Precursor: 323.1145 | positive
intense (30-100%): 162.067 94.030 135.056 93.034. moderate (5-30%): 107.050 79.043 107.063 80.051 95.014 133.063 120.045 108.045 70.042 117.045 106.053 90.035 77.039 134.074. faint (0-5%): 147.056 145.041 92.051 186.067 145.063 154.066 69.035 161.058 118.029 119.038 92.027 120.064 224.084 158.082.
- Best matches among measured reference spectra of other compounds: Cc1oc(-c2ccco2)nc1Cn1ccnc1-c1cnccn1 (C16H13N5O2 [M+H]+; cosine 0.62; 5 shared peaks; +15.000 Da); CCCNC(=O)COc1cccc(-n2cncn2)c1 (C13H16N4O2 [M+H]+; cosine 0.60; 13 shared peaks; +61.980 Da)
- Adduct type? [M+H]+
- MolecularFormula: C17H14N4O3
- Which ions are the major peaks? 162.067 C8H8N3O+; 107.050 C7H7O+; 94.030 C5H4NO+; 93.034 C6H5O+; 79.043 C5H5N+
- Product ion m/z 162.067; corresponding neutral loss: C9H7NO2
- Structure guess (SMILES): Cc1oc(-c2ccco2)nc1COc1cccc(-n2cncn2)c1
- Instrument: Bruker timsTOF Pro 2
- Which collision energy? 60 eV
- CCS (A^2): 172.9
